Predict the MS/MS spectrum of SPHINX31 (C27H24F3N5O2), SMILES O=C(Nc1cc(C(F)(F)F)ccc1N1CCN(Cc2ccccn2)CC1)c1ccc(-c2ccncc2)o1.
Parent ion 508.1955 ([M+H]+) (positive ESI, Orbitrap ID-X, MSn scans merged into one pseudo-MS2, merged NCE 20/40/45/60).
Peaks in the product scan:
>30%: 172.0392 [C10H6NO2+] / 135.0915 [C8H11N2+] / 116.0493 [C8H6N+] / 89.0384 | 5-30%: 508.1948 [C27H25F3N5O2+] / 134.0836 / 110.0598 / 93.0571 / 92.0493 [C6H6N+] / 65.0384 [C5H5+] / 63.0228 [C5H3+] | <5%: 133.0758 [C8H9N2+] / 119.0602 [C7H7N2+] / 118.0649 [C8H8N+] / 106.0649 [C7H8N+] / 79.0415
